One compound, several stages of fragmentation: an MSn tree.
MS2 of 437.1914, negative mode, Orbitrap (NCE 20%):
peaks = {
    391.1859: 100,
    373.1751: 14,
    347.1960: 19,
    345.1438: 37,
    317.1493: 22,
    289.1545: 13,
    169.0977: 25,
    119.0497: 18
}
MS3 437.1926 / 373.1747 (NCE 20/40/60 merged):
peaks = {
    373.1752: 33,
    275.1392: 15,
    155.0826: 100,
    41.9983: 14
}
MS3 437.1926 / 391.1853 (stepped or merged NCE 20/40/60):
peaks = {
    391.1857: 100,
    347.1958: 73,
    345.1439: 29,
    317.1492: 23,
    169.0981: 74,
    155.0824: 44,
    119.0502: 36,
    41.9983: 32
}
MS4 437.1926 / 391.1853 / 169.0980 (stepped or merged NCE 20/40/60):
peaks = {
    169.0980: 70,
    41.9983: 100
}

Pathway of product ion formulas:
C21H29N2O8-, minus CH2O2 gives C20H27N2O6-, minus C12H14O4 gives C8H13N2O2-
Question: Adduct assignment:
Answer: [M+HCOO]-
Question: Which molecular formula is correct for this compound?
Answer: C20H28N2O6
Question: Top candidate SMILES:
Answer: CCOC(=O)C1OC1C(=O)NC(CC(C)C)C(=O)NCCc1ccc(O)cc1
Question: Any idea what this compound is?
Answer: JPM-OEt
